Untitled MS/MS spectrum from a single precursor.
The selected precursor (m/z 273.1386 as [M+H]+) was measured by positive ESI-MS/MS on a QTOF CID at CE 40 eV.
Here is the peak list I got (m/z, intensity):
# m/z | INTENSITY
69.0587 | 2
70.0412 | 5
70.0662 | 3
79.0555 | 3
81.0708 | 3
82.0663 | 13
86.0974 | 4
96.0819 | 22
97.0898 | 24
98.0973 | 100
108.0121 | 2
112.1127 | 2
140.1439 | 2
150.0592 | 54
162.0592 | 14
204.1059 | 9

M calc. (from [M+H]+): 273.1386 - 1.0073 = 272.1313 Da
Accurate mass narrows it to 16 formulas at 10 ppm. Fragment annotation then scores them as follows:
C9H14F2N8 +1.4 ppm, 99%
C11H20N4O2S +2.3 ppm, 100%
C16H17FN2O -4.3 ppm, 100%
Tied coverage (C11H20N4O2S / C16H17FN2O). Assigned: C11H20N4O2S | +2.3 ppm | RDBE 4
Fragment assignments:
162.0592 C6H12NO2S+, loss of C5H9N3
150.0592 C5H12NO2S+, loss of C6H9N3
98.0973 C6H12N+, loss of C5H9N3O2S
97.0898 C6H11N+, loss of C5H10N3O2S
96.0819 C6H10N+, loss of C5H11N3O2S
For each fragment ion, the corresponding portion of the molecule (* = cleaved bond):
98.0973 *CC1CCCN(*)C1
97.0898 *CC1CCCN(*)C1
96.0819 *CC1CCCN(*)C1
Structure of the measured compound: 1-(propane-1-sulfonyl)-3-[(1H-1,2,4-triazol-1-yl)methyl]piperidine, C11H20N4O2S, CCCS(=O)(=O)N1CCCC(Cn2cncn2)C1.
